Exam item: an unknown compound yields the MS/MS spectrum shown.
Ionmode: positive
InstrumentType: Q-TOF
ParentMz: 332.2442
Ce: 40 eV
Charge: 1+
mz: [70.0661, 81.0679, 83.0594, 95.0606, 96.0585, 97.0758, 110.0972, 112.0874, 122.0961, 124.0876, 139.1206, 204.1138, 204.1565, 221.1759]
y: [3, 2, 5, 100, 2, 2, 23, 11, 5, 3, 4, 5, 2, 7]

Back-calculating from [M+H]+, 332.2442 - 1.0073 yields a neutral mass of 331.2369 Da.
Candidate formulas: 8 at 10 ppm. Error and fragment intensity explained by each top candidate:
C18H29N5O -0.9 ppm, 95%
C17H33NO5 +3.2 ppm, 28%
C15H30FN5O2 -4.3 ppm, 90%
C16H34N3O2P -5.9 ppm, 92%
C18H34FNOS +7.3 ppm, 32%
Parsimony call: C18H29N5O (-0.9 ppm, RDBE 7) beats C16H34N3O2P, which covers the fragments equally but needs more heteroatom kinds.
Can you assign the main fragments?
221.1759 C12H21N4+, loss of C6H9NO
204.1138 C11H14N3O+, loss of C7H16N2
122.0961 C8H12N+, loss of C10H18N4O
112.0874 C5H10N3+, loss of C13H20N2O
110.0972 C7H12N+, loss of C11H18N4O
95.0606 C5H7N2+, loss of C13H23N3O
83.0594 C4H7N2+, loss of C14H23N3O
Explained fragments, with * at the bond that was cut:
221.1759 *N(Cc1nccn1C)C1CC12CCNCC2
204.1138 *N(Cc1nccn1C)C(=O)CC1(*)CCC1
112.0874 *N(*)Cc1nccn1C
110.0972 *C1CC12CCNCC2
Hit: 2-(1-aminocyclobutyl)-N-{6-azaspiro[2.5]octan-1-yl}-N-[(1-methyl-1H-imidazol-2-yl)methyl]acetamide, C18H29N5O, Cn1ccnc1CN(C(=O)CC1(N)CCC1)C1CC12CCNCC2
